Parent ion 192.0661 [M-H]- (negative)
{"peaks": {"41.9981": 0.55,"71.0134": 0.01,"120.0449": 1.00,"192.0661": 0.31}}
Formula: C10H11NO3
Name: Betamipron
Smiles: OC(=O)CCNC(=O)c1ccccc1
Instrument: Orbitrap ID-X
Collision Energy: stepped or merged NCE 20/30/60
